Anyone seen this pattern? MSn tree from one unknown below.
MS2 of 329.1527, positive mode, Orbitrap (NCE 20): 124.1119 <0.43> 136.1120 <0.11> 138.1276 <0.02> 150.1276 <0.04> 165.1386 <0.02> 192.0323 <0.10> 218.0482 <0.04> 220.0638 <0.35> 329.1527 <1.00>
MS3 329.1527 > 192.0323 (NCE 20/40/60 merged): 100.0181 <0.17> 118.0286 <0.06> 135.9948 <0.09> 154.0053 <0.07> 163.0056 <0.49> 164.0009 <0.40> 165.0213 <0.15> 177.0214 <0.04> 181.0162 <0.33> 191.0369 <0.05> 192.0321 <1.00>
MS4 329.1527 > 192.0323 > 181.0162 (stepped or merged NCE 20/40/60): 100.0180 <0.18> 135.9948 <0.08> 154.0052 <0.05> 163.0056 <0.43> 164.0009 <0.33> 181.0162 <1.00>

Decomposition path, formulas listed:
C18H22ClN4+ -(C9H15N)-> C9H7ClN3+
How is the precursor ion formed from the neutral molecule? [M+H]+. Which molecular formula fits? C18H21ClN4. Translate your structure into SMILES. n1cc(N2CC(N3CC4CCCC4C3)C2)nc2ccc(Cl)cc12.
